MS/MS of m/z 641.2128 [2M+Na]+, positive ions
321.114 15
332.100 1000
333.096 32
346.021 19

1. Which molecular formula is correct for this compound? C17H15N3O3
2. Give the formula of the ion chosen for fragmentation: C34H30N6NaO6+
3. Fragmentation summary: 332.100 C17H15N3NaO3+
4. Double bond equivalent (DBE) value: 12
5. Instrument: Bruker timsTOF Pro 2
6. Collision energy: 20 eV
7. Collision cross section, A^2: 243.8
